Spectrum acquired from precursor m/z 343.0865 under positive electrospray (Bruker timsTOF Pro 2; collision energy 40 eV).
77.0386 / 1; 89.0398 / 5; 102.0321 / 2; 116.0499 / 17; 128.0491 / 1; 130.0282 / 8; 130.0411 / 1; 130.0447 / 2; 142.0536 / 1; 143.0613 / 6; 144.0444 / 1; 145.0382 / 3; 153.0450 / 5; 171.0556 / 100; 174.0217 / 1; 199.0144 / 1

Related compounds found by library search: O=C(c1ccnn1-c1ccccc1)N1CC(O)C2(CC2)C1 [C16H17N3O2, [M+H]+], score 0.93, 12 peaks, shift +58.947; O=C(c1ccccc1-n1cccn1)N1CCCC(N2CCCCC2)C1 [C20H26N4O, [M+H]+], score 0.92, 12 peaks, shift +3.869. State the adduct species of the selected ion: [M+H]+. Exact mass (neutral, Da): 342.0787. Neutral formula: C16H14N4O3S. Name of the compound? methyl 4-methyl-2-(1-phenyl-1H-pyrazole-5-amido)-1,3-thiazole-5-carboxylate. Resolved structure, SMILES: COC(=O)c1sc(NC(=O)c2ccnn2-c2ccccc2)nc1C.
